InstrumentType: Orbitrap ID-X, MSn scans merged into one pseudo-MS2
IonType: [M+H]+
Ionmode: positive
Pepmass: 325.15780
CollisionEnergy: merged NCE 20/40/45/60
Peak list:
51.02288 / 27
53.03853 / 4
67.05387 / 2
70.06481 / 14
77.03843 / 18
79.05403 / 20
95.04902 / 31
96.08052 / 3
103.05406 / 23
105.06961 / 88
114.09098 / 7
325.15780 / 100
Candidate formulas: C16H24N2O3S (-0.7 ppm), C14H18F2N6O (-1.5 ppm), C9H18F6N6 (+2.5 ppm), C24H20O (-2.8 ppm), C16H27ClF2S (+4.7 ppm); 20 CHNOPSFCl formulas within 5 ppm. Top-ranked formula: C16H24N2O3S. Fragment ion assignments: 105.06961 C8H9+, 103.05406 C8H7+, 95.04902 C6H7O+, 79.05403 C6H7+, 51.02288 C4H3+. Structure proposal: O=S(=O)(CCc1ccccc1)NC1CN(C2CCOCC2)C1.
